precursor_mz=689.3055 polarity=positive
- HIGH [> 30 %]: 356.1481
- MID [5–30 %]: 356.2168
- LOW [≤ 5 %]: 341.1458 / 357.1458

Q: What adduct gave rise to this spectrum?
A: [2M+Na]+
Q: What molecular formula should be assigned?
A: C18H23NO5
Q: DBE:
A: 8
Q: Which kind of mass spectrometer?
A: Bruker timsTOF Pro 2
Q: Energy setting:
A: 40 eV
Q: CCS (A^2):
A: 258.2
